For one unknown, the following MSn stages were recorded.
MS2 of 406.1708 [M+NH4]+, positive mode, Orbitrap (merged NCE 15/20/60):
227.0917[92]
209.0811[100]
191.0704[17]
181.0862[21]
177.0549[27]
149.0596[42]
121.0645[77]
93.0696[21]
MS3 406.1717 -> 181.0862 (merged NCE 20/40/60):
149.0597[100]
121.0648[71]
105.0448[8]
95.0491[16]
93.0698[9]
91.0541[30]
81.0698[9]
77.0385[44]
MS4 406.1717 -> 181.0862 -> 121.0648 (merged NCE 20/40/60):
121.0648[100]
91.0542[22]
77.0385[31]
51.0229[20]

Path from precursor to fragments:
C17H28NO10+ -(C7H15NO7)-> C10H13O3+ -(C2H4O2)-> C8H9O+
FORMULA	C17H24O10
CLASS	Prenol lipids / Terpene glycosides
SMILES	COC(=O)C1=COC(OC2OC(CO)C(O)C(O)C2O)C2C(CO)=CCC12
NAME	Geniposide
REPORTED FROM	Gardenia jasminoides, Rehmannia glutinosa, Lippia alba and 6 more
